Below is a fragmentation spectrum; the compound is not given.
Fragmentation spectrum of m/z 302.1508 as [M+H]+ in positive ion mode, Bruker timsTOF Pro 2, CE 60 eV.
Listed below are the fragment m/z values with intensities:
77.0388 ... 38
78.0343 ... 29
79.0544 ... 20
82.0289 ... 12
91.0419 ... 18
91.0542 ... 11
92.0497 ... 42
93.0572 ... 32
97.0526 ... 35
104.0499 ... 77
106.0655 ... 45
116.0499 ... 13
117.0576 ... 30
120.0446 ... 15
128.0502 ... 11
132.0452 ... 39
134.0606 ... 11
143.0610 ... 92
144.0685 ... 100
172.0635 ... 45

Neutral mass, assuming [M+H]+: 302.1508 - 1.0073 = 301.1435 Da.
10 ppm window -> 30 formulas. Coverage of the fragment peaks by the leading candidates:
C9H19N9OS +0.7 ppm, 79%
C16H19N3O3 +2.9 ppm, 100%
C10H20N7O2P +6.4 ppm, 86%
C9H16FN9O2 +8.1 ppm, 86%
C11H17F2N7O -9.1 ppm, 86%
Fragments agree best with C16H19N3O3, which has 9 rings plus double bonds and a +2.9 ppm error.
The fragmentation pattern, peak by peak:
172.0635 C10H8N2O+, loss of C6H12NO2
144.0685 C9H8N2+, loss of C7H12NO3
143.0610 C9H7N2+, loss of C7H13NO3
106.0655 C7H8N+, loss of C9H12N2O3
104.0499 C7H6N+, loss of C9H14N2O3
Product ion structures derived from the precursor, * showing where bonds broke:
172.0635 *c1cccc(NCc2cc(*)on2)c1
106.0655 *CNc1cccc(*)c1
104.0499 *CNc1cccc(*)c1
ID: Cc1cc(CNc2cccc(C(=O)N3CCOCC3)c2)no1  FORMULA: C16H19N3O3
